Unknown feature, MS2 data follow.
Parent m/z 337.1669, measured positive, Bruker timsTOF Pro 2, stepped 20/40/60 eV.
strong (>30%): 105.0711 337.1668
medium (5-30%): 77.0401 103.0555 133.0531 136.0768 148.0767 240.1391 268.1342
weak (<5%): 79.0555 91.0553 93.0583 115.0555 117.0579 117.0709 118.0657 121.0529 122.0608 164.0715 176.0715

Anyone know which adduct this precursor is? [M+H]+. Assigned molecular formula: C19H20N4O2. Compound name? N-(4-methoxyphenyl)-N-(2-phenylethyl)-2-(1H-1,2,4-triazol-1-yl)acetamide. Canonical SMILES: COc1ccc(N(CCc2ccccc2)C(=O)Cn2cncn2)cc1.
